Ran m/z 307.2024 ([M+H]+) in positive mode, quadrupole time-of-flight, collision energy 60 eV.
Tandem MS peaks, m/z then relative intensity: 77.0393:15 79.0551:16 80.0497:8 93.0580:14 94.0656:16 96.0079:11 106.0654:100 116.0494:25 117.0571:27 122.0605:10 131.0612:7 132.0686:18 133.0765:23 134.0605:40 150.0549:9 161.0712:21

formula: C17H26N2O3
smiles: COC(=O)c1ncoc1C1CCN(CC2CCCCC2)CC1
name: methyl 5-[1-(cyclohexylmethyl)piperidin-4-yl]-1,3-oxazole-4-carboxylate
